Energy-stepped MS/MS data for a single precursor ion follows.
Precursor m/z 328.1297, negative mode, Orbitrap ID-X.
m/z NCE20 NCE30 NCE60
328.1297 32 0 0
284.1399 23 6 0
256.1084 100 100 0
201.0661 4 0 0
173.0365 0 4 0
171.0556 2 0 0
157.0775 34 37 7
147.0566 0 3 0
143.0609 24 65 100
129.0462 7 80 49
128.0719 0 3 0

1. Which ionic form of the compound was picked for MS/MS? [M-H]-
2. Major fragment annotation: 284.1399 C16H18N3O2-, 256.1084 C14H14N3O2-, 129.0462 C8H5N2-
3. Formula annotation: C17H19N3O4
4. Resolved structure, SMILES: O=C(O)CCN(C(=O)c1nccc2cccnc12)C1CCOCC1
